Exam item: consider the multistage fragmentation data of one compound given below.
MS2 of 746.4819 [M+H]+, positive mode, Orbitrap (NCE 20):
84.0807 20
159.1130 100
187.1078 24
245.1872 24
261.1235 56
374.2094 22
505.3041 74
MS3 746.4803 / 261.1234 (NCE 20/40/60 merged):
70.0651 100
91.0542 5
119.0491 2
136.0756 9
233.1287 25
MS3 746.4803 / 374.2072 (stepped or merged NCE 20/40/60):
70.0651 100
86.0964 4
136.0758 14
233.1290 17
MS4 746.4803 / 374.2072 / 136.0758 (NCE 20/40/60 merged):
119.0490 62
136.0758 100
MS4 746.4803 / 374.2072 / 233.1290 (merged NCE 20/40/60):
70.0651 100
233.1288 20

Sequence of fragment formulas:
C38H64N7O8+, minus C24H47N5O5 gives C14H17N2O3+
C38H64N7O8+, minus C18H36N4O4 gives C20H28N3O4+, minus C12H18N2O3 gives C8H10NO+
C38H64N7O8+, minus C18H36N4O4 gives C20H28N3O4+, minus C7H11NO2 gives C13H17N2O2+
Which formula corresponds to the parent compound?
C38H63N7O8
Into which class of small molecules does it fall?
Amino acids, peptides, and analogues
Chemical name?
Neuromedin N
Candidate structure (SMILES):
CCC(C)C(NC(=O)C(Cc1ccc(O)cc1)NC(=O)C1CCCN1C(=O)C(NC(=O)C(N)CCCCN)C(C)CC)C(=O)NC(CC(C)C)C(=O)O
